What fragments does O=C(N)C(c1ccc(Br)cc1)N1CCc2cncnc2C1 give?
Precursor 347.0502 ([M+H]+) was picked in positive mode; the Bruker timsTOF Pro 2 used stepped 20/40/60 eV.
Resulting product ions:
Strong (over 30%) at m/z 135.0793 134.0717 133.0526.
Medium (5 to 30%) at m/z 347.0510 302.0290 211.9709 183.9761 156.9645 120.0559 107.0603 78.0461 77.0388.
CCS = 173.5
